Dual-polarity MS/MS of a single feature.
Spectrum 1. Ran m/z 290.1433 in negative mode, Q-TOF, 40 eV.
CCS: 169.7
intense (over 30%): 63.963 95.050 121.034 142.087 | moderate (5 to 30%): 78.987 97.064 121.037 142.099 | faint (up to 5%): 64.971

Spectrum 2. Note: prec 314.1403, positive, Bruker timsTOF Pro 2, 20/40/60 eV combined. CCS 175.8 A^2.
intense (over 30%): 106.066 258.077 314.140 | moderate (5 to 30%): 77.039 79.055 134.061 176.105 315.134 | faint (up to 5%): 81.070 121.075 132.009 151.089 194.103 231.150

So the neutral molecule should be 291.1506 from 290.1433 as [M-H]-, 291.1511 from 314.1403 as [M+Na]+.
FORMULA: C13H25NO4S
FRAGMENTS: from the [M+Na]+ precursor, 176.105 C9H15NNaO+; 106.066 C7H8N+; 79.055 C6H7+
NAME: 1-hydroxy-N-[2-(2-methylpropane-2-sulfonyl)ethyl]cyclohexane-1-carboxamide
SMILES: S(=O)(=O)(CCNC(=O)C1(O)CCCCC1)C(C)(C)C
